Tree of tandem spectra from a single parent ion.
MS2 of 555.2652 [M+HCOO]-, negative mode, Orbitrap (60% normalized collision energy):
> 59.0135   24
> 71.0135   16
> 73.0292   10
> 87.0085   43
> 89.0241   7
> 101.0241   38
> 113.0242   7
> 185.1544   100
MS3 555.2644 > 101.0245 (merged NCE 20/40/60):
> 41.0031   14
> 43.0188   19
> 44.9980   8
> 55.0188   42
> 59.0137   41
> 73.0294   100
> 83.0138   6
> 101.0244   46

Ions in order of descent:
C24H43O14- -(C20H38O11)-> C4H5O3-
Anyone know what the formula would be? C23H42O12
Annotated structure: C1(O)C(OC2OC(COC(=O)CCCCCCCC(C)C)C(O)C(O)C2O)OC(CO)C(O)C1O
